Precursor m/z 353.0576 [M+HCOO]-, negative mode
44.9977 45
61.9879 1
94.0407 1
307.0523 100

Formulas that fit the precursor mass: C14H14Cl2N4 (-0.5 ppm), C9H13FN4O5S (+1.1 ppm), C11H14ClF5O2 (-2.8 ppm), C7H18FN2O6PS (-4.3 ppm); 42 CHNOPSFCl formulas within 5 ppm. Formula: C14H14Cl2N4. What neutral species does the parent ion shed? CH2O2 (formic acid from the adduct) to 307.0523. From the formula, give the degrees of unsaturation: 9. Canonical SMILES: Clc1ccc(N2CCC(Nc3cnccn3)C2)cc1Cl. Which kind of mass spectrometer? Orbitrap ID-X. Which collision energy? NCE 20%.
